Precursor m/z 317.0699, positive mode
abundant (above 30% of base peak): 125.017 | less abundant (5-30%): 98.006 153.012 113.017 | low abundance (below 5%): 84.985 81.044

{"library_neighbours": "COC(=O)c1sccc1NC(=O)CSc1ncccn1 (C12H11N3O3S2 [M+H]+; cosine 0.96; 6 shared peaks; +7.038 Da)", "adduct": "[M+H]+", "formula": "C14H12N4O3S", "fragments": "153.012 C6H5N2OS+, 125.017 C5H5N2S+, 113.017 C4H5N2S+", "smiles": "O=C(CSc1ncccn1)NN=Cc1ccc2c(c1)OCO2", "name": "N'-(1,3-benzodioxol-5-ylmethylene)-2-(2-pyrimidinylsulfanyl)acetohydrazide", "instrument": "Orbitrap ID-X", "collision_energy": "NCE 60"}
